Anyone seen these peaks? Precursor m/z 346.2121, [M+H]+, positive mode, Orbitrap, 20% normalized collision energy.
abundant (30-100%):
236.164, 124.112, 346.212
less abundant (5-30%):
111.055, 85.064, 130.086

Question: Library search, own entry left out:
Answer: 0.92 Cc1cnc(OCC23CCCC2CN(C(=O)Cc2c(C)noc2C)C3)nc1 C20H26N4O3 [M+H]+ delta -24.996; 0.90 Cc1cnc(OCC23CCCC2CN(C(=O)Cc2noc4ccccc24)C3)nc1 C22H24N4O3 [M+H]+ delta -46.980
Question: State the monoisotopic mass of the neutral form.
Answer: 345.2052
Question: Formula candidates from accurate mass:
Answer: C19H27N3O3 (-1.2 ppm), C10H29FN7O3P (-1.5 ppm), C14H27F4N3O2 (+2.6 ppm); 15 CHNOPSFCl formulas within 5 ppm
Question: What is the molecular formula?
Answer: C19H27N3O3
Question: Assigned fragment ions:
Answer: 236.164 C14H22NO2+; 130.086 C6H12NO2+; 124.112 C8H14N+; 111.055 C5H7N2O+; 85.064 C5H9O+
Question: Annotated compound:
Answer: 5-methyl-2-{[2-(oxane-2-carbonyl)-octahydrocyclopenta[c]pyrrol-3a-yl]methoxy}pyrimidine
Question: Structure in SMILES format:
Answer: C(Oc1ncc(C)cn1)C12CCCC1CN(C(=O)C1CCCCO1)C2
